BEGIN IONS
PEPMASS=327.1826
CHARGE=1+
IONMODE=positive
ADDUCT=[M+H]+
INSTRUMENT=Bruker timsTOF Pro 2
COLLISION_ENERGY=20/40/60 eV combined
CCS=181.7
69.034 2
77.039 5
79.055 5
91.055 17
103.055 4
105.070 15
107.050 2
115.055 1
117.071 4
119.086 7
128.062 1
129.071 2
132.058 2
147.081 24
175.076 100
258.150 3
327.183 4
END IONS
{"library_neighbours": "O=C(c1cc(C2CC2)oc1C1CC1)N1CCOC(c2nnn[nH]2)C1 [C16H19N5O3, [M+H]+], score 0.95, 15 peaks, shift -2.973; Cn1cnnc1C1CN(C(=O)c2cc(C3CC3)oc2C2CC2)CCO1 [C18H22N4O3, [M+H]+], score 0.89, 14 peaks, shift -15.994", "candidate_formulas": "C18H22N4O2 (+3.2 ppm), C15H26ClF3N2 (+5.1 ppm), C13H22F4N4O (+7.2 ppm), C23H22N2 (-9.1 ppm); 32 CHNOPSFCl formulas within 10 ppm", "formula": "C18H22N4O2", "precursor_ion": "C18H23N4O2+", "fragments": "175.076 C11H11O2+; 147.081 C10H11O+; 119.086 C9H11+; 105.070 C8H9+; 103.055 C8H7+; 91.055 C7H7+; 79.055 C6H7+; 77.039 C6H5+", "rdbe": "10", "smiles": "O=C(c1cc(C2CC2)oc1C1CC1)N1CCCC(n2cncn2)C1"}
